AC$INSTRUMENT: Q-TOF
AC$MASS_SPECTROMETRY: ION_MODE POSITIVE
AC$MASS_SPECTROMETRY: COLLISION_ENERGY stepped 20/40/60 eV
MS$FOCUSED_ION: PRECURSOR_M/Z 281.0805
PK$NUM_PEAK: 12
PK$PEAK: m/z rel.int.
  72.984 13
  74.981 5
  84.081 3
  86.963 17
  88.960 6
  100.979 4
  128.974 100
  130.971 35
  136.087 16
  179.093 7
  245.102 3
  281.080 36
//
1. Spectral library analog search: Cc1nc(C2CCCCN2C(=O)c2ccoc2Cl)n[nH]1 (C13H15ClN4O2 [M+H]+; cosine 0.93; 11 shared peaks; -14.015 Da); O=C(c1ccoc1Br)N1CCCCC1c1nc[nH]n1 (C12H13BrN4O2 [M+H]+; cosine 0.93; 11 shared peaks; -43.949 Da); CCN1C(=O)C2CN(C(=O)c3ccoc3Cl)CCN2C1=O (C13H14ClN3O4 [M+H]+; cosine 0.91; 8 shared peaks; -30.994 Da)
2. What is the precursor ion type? [M+H]+
3. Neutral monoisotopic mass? 280.0727
4. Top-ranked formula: C12H13ClN4O2
5. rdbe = 8
6. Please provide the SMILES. O=C(c1ccoc1Cl)N1CCCCC1c1nc[nH]n1
7. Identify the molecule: 1-(2-chlorofuran-3-carbonyl)-2-(1H-1,2,4-triazol-3-yl)piperidine
